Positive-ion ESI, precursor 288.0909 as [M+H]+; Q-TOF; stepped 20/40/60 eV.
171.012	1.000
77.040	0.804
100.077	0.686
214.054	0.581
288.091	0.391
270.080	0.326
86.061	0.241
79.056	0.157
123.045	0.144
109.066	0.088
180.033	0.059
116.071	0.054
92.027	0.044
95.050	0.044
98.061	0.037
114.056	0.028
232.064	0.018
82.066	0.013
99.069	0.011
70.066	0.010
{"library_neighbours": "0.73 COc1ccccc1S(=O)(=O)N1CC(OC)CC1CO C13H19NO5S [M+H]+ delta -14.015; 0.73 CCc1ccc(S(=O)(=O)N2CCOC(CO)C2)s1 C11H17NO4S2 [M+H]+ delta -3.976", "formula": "C12H17NO5S", "neutral_losses": "H2O (water) to 270.080", "rdbe": "5", "smiles": "C1CN(S(=O)(=O)c2ccccc2OC)C(CO)CO1"}
